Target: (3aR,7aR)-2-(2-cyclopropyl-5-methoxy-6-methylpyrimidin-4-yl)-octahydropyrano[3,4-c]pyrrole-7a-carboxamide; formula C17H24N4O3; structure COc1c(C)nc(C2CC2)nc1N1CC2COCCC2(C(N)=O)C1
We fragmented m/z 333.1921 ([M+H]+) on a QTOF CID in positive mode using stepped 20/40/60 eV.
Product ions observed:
**Tall (over 30%)** 274.155 [C15H20N3O2+]; 333.193 [C17H25N4O3+]
**Medium (5 to 30%)** 165.090; 216.114 [C12H14N3O+]
**Short (up to 5%)** 149.071 [C8H9N2O+]; 150.079 [C8H10N2O+]; 166.097 [C8H12N3O+]; 176.082 [C9H10N3O+]
CCS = 181.0
